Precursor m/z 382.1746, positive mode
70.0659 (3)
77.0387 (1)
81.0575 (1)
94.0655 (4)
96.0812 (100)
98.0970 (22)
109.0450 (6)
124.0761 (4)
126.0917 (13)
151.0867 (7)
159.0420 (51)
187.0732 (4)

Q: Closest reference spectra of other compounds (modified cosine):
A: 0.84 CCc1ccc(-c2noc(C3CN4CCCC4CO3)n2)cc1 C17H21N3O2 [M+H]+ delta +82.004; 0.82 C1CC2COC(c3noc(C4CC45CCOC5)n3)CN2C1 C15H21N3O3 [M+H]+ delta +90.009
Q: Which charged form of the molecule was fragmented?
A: [M+H]+
Q: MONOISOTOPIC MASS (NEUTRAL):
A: 381.1664
Q: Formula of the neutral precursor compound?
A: C19H22F3N3O2
Q: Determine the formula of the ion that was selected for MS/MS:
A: C19H23F3N3O2+
Q: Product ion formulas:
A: 187.0732 C10H10F3+, 151.0867 C8H11N2O+, 126.0917 C7H12NO+, 124.0761 C7H10NO+, 109.0450 C7H6F+, 98.0970 C6H12N+, 96.0812 C6H10N+, 94.0655 C6H8N+
Q: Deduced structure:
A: CC(C)(c1ccc(C(F)(F)F)cc1)c1nc(C2CN3CCCC3CO2)no1
Q: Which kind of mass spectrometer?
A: Bruker timsTOF Pro 2
Q: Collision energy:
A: 60 eV
Q: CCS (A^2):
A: 200.2
